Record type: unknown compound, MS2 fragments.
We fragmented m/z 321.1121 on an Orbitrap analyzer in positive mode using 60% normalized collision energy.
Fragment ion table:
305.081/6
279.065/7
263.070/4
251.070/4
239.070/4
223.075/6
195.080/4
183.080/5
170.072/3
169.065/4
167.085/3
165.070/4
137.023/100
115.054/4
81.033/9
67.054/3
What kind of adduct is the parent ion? [M+H]+. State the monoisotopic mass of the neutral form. 320.1049. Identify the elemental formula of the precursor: C20H17O4+. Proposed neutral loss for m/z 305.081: CH4. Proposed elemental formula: C20H16O4. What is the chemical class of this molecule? Isoflavonoids / Pyranoisoflavonoids. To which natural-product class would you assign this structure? Shikimates and Phenylpropanoids > Isoflavonoids. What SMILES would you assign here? CC1(C)C=Cc2cc(-c3coc4cc(O)ccc4c3=O)ccc2O1. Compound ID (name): Corylin. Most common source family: Fabaceae.
